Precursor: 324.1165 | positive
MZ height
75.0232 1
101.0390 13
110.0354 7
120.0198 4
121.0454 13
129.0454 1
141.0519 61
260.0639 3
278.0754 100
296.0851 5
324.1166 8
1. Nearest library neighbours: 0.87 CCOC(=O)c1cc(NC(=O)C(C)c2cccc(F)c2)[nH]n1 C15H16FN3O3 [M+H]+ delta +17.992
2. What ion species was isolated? [M+H]+
3. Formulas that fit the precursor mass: C15H15F2N3O3 (+3.3 ppm), C18H14FN3O2 (+6.9 ppm), C10H15F6N3O2 (+7.4 ppm); 53 CHNOPSFCl formulas within 10 ppm
4. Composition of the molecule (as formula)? C15H15F2N3O3
5. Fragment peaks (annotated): 296.0851 C13H12F2N3O3+, 278.0754 C13H10F2N3O2+, 141.0519 C8H7F2+, 110.0354 C4H4N3O+, 101.0390 C8H5+
6. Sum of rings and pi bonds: 9
7. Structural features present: ester, amide, benzene ring, pyrazole, aryl fluoride
8. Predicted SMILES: CCOC(=O)c1cc(NC(=O)C(C)c2c(F)cccc2F)[nH]n1
9. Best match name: ethyl 5-[2-(2,6-difluorophenyl)propanamido]-1H-pyrazole-3-carboxylate
10. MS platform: Bruker timsTOF Pro 2
11. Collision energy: 20/40/60 eV combined
12. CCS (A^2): 176.2
